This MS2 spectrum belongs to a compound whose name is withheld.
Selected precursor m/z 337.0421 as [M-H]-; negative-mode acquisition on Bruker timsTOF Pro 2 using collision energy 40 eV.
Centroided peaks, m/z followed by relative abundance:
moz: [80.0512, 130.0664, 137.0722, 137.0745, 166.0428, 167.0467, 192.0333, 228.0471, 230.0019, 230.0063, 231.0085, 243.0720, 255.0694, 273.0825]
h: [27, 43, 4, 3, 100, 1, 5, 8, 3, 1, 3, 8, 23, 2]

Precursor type [M-H]-; M(neutral) = 337.0421 + 1.0073 = 338.0494 Da.
We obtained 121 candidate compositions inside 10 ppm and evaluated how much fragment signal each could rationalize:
C15H15ClN2O3S +0.5 ppm, 98%
C10H12F2N4O5S -0.8 ppm, 100%
C14H15N2O4PS +1.1 ppm, 100%
C11H16FN2O5PS -2.3 ppm, 100%
Product-ion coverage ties C15H15ClN2O3S with C10H12F2N4O5S; formula assigned as C15H15ClN2O3S (+0.5 ppm, RDBE 9).
Peak-by-peak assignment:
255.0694 C15H12ClN2-, loss of H2O3S
166.0428 C9H9ClN-, loss of C6H5NO3S
137.0722 C7H9N2O-, loss of C8H5ClO2S
130.0664 C9H8N-, loss of C6H6ClNO3S
80.0512 C5H6N-, loss of C10H8ClNO3S
Product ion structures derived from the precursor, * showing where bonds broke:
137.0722 *N(C)C(=O)c1cc[nH]c1C
80.0512 *c1cc[nH]c1C
So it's Cc1[nH]ccc1C(=O)N(C)C1CS(=O)(=O)c2ccc(Cl)cc21, which fits C15H15ClN2O3S.
